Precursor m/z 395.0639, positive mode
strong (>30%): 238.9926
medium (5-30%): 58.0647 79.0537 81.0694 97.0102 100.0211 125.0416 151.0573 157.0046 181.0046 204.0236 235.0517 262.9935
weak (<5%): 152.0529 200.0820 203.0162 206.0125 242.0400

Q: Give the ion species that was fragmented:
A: [M+H]+
Q: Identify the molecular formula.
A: C18H19ClN2O2S2
Q: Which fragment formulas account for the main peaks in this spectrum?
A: 238.9926 C11H8ClO2S+; 235.0517 C13H12ClO2+; 100.0211 C4H6NS+; 97.0102 C5H5S+; 81.0694 C6H9+
Q: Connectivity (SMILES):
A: CC1(C)CC2(CC(c3cccs3)c3cc(Cl)c(O)cc3O2)NC(=S)N1
Q: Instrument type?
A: Orbitrap ID-X
Q: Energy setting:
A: NCE 60
